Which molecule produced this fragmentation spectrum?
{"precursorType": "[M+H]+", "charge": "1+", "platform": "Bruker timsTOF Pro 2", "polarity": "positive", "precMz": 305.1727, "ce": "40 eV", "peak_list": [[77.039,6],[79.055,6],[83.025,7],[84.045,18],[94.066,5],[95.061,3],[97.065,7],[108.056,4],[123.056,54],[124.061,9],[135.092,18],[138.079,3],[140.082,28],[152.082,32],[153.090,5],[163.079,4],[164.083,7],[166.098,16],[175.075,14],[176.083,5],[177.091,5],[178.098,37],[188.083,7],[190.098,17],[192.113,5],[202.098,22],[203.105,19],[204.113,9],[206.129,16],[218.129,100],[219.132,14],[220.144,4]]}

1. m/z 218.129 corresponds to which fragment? C12H16N3O+
2. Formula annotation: C14H20N6O2
3. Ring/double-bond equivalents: 8
4. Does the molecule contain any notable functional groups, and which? alcohol, methoxy, aniline nitrogen, piperidine, pyrimidine
5. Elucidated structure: COc1cc(C)nc(N2CCCC(O)(Cn3ccnn3)C2)n1
